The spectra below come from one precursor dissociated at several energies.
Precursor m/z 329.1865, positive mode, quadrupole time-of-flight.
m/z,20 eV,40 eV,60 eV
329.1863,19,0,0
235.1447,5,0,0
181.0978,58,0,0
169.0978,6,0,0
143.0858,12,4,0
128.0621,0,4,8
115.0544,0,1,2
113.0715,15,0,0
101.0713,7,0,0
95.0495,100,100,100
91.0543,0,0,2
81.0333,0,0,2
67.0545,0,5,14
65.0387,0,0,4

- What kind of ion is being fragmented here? [M+H]+
- What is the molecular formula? C19H24N2O3
- SMILES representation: CC(c1ccco1)N(C)C(=O)NCC1CCOC1c1ccccc1
